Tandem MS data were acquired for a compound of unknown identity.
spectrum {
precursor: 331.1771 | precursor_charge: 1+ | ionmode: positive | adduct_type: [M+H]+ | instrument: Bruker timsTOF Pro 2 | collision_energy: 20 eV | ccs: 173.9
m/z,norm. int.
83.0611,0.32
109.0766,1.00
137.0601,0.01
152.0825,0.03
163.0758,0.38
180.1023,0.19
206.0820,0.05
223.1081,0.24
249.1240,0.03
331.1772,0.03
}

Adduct [M+H]+ -> M = 331.1771 - 1.0073 = 330.1698 Da
Only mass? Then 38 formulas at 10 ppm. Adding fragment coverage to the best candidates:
C10H22N10OS -0.2 ppm, 100%
C14H23FN4O4 -1.5 ppm, 100%
C17H22N4O3 +1.9 ppm, 100%
C12H23ClN8O +4.5 ppm, 100%
Tied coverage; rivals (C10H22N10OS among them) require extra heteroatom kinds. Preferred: C17H22N4O3, +1.9 ppm, RDBE 9.
Fragment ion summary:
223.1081 C11H15N2O3+, loss of C6H8N2
180.1023 C10H14NO2+, loss of C7H9N3O
163.0758 C10H11O2+, loss of C7H12N4O
109.0766 C6H9N2+, loss of C11H14N2O3
83.0611 C4H7N2+, loss of C13H16N2O3
Fragment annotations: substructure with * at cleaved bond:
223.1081 *NC(=O)NC1COc2cc(OC)ccc2C1
180.1023 *NC1COc2cc(OC)ccc2C1
163.0758 *C1COc2cc(OC)ccc2C1
109.0766 *C(C)c1cnn(C)c1
The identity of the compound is COc1ccc2c(c1)OCC(NC(=O)NC(C)c1cnn(C)c1)C2, formula C17H22N4O3.
